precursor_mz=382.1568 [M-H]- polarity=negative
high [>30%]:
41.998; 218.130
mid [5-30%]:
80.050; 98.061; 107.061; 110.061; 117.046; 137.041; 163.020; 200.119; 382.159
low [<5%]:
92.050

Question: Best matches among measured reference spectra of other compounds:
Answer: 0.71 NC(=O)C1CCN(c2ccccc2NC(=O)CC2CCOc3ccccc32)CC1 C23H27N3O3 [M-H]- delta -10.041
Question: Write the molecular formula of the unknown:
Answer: C21H22FN3O3
Question: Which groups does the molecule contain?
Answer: amide, aniline nitrogen, benzene ring, piperidine, aryl fluoride
Question: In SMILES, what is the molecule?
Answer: NC(=O)C1CCN(c2ccccc2NC(=O)C2Cc3cc(F)ccc3O2)CC1
Question: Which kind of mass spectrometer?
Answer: Orbitrap ID-X
Question: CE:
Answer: NCE 30%
